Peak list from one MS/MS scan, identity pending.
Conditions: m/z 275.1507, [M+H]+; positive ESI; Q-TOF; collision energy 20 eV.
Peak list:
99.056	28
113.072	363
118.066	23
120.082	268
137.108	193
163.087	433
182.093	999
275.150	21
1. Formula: C14H18N4O2
2. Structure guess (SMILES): Cc1cc(CNC(=O)NCCNc2ccccc2)no1
